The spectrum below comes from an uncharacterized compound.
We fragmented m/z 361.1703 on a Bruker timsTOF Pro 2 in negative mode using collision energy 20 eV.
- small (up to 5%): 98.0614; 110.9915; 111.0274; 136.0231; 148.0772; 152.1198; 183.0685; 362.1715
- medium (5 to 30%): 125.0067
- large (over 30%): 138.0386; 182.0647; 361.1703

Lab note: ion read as [M-H]-, so M = 361.1703 + 1.0073 = 362.1776 Da.
Taking C18H26N4O2S from the 59 candidates at 10 ppm (-0.2 ppm error, RDBE 8).
Fragment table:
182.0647 C9H12NOS-, loss of C9H13N3O
138.0386 C7H8NS-, loss of C11H17N3O2
125.0067 C6H5OS-, loss of C12H20N4O
110.9915 C5H3OS-, loss of C13H22N4O
The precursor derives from N-[1-(butan-2-yl)-5-methyl-1H-pyrazol-4-yl]-2-methyl-6-(thiophen-3-yl)morpholine-4-carboxamide (C18H26N4O2S), SMILES CCC(C)n1ncc(NC(=O)N2CC(C)OC(c3ccsc3)C2)c1C.
Stereochemical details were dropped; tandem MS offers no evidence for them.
